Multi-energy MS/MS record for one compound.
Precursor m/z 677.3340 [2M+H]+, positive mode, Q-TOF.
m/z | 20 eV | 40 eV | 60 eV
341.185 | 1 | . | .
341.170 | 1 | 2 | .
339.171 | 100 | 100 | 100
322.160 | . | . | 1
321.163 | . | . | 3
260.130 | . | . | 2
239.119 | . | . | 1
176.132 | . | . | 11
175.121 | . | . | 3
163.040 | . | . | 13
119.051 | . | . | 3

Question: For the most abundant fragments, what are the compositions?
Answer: 339.171 C20H23N2O3+; 176.132 C11H16N2+; 163.040 C9H7O3+
Question: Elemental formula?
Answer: C20H22N2O3
Question: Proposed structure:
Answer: O=C(O)Cc1cccc(C(=O)N2CCCCCC2c2ccncc2)c1
Question: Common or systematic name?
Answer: 2-{3-[2-(pyridin-4-yl)azepane-1-carbonyl]phenyl}acetic acid
